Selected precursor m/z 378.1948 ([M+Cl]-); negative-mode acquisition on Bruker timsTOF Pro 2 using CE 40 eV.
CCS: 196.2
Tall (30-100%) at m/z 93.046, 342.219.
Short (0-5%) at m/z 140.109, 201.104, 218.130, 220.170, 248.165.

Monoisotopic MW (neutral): 343.2260. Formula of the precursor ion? C20H29ClN3O2-. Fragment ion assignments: 342.219 C20H28N3O2-, 218.130 C12H16N3O-, 140.109 C8H14NO-, 93.046 C5H5N2-. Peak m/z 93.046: C5H5N2-. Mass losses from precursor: ClH (hydrogen chloride) to 342.219. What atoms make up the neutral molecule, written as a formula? C20H29N3O2. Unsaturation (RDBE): 8. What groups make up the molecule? amide, pyridine. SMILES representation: O=C(CC1CCCCC1)NC1CCC(C(=O)Nc2ccncc2)CC1.
